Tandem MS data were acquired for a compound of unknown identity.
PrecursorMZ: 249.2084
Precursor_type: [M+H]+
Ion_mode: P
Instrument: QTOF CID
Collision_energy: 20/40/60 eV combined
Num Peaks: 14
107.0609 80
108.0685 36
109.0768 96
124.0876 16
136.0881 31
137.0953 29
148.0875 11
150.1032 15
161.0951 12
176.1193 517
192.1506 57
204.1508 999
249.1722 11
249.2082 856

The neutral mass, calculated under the [M+H]+ assumption, is 249.2084 - 1.0073 = 248.2011 Da.
Even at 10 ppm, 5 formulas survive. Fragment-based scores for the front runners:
C11H25FN4O -0.5 ppm, 53%
C14H24N4 +4.1 ppm, 100%
C13H28O4 +9.5 ppm, 0%
In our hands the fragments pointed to C14H24N4: +4.1 ppm, RDBE 5.
Annotated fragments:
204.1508 C12H18N3+, loss of dimethylamine or ethylamine (C2H7N)
192.1506 C11H18N3+, loss of C3H7N
176.1193 C10H14N3+, loss of C4H11N
136.0881 C7H10N3+, loss of C7H15N
109.0768 C6H9N2+, loss of C8H16N2
108.0685 C6H8N2+, loss of C8H17N2
107.0609 C6H7N2+, loss of C8H18N2
We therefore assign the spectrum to Cc1cc(N2CCCC2CCN(C)C)nc(C)n1, a compound of formula C14H24N4.
